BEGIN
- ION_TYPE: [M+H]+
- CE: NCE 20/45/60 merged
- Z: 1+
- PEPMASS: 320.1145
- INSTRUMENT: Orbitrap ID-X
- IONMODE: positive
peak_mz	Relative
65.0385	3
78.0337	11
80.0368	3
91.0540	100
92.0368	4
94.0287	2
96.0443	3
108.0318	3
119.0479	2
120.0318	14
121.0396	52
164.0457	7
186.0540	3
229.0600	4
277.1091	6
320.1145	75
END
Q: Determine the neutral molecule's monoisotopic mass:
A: 319.1069
Q: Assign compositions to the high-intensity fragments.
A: 229.0600 C10H7N5O2+; 164.0457 C7H6N3O2+; 91.0540 C7H7+
Q: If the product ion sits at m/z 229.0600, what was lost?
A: C7H7
Q: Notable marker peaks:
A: 91.0540 = benzyl/tropylium
Q: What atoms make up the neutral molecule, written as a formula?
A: C17H13N5O2
Q: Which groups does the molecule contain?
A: benzene ring; pyridine; pyrazole; pyrimidine
Q: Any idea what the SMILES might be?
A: n1ccc2c(=O)nc(Oc3cnn(Cc4ccccc4)c3)[nH]c2c1
